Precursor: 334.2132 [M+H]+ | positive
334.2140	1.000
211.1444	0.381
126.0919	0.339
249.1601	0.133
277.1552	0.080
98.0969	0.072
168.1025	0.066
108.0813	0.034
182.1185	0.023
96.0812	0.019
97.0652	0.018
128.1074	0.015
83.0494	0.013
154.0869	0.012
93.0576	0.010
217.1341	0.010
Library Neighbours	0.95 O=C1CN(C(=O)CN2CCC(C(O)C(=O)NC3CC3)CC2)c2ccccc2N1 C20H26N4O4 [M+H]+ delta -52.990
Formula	C18H27N3O3
Name	N-cyclopropyl-2-hydroxy-2-{1-[(4,5,6,7-tetrahydro-1,2-benzoxazol-3-yl)methyl]piperidin-4-yl}acetamide
Smiles	O=C(NC1CC1)C(O)C1CCN(Cc2noc3c2CCCC3)CC1
Instrument	Bruker timsTOF Pro 2
Collision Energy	20/40/60 eV combined
Ccs	183.0
